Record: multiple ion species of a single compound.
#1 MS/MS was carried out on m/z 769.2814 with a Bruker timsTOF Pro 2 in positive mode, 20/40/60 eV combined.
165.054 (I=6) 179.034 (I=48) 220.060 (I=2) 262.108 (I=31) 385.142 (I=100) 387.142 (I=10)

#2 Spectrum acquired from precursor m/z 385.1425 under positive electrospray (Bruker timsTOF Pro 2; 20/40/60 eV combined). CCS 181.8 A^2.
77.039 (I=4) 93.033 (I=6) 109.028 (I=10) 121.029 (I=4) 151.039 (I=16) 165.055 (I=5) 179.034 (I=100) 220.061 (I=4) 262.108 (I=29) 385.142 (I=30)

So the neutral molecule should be 384.1371 from 769.2814 as [2M+H]+; 384.1352 from 385.1425 as [M+H]+.
{"formula": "C17H24N2O6S", "fragments": "from the [2M+H]+ precursor, 385.142 C17H25N2O6S+, 262.108 C14H16NO4+, 179.034 C9H7O4+, 165.054 C9H9O3+", "smiles": "CCS(=O)(=O)N(C)C1CCN(C(=O)c2cccc(OCC(=O)O)c2)CC1"}
